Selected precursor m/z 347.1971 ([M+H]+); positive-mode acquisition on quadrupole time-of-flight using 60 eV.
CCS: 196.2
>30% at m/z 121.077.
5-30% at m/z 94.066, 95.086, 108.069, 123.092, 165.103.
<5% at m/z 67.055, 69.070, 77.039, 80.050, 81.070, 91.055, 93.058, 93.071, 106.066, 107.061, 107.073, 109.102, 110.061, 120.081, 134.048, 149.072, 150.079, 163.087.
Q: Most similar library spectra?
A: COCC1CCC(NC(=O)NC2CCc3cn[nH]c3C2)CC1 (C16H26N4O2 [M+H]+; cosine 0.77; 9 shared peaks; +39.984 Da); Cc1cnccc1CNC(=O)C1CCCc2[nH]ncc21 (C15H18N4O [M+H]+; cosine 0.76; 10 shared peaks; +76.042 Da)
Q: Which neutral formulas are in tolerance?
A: C19H26N2O4 (+1.6 ppm), C9H27FN8O3S (-3.6 ppm), C15H30F3O3P (+3.9 ppm), C16H30N2O4S (-8.1 ppm); 39 CHNOPSFCl formulas within 10 ppm
Q: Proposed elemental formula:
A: C19H26N2O4
Q: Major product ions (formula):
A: 165.103 C9H13N2O+, 149.072 C8H9N2O+, 123.092 C7H11N2+, 121.077 C7H9N2+, 95.086 C7H11+, 94.066 C6H8N+, 91.055 C7H7+, 67.055 C5H7+
Q: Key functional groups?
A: carboxylic acid; amide; benzene ring
Q: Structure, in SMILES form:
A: CC(=O)N(C)c1ccc(NC(=O)CC2(C(=O)O)CCCCCC2)cc1
